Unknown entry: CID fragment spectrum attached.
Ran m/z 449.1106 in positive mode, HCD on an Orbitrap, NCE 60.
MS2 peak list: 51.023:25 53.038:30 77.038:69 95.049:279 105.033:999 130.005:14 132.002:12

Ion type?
[M+H]+
Monoisotopic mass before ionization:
448.1028
Elemental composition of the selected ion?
C23H21N4O2S2+
Peak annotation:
105.033 C7H5O+; 95.049 C6H7O+; 77.038 C6H5+
Formula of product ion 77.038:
C6H5+
What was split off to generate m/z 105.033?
C16H16N4OS2
List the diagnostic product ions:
105.033 = benzoyl; 77.038 = phenyl
Which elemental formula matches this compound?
C23H20N4O2S2
What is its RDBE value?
16
Which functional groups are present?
methoxy; thioether; benzene ring; thiazole; pyrimidine
SMILES:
COc1ccc(-c2c(C)sc(=NC(=O)c3ccccc3)n2-c2cnc(SC)nc2)cc1
